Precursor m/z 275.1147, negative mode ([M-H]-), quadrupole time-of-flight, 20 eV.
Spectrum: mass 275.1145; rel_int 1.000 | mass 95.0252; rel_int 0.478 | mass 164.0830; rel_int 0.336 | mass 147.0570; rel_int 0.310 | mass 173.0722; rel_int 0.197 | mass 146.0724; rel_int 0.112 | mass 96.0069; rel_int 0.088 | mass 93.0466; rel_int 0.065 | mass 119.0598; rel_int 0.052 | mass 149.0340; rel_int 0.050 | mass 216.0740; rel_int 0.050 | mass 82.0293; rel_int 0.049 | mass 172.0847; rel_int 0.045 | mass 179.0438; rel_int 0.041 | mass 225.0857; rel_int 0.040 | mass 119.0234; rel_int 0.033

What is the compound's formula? C13H16N4O3
Structure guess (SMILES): C#CCCC1(CCC(=O)NCc2cc(OC)no2)N=N1
